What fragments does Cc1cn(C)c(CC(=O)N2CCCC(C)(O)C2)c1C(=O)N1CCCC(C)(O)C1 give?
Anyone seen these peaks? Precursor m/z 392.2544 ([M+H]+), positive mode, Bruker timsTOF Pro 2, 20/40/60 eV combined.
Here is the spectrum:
* 96.081 <44>
* 98.097 <92>
* 108.081 <27>
* 114.092 <38>
* 136.076 <556>
* 152.071 <110>
* 162.055 <75>
* 164.071 <78>
* 249.160 <54>
* 259.144 <50>
* 277.155 <999>
* 392.255 <55>
CCS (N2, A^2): 197.3
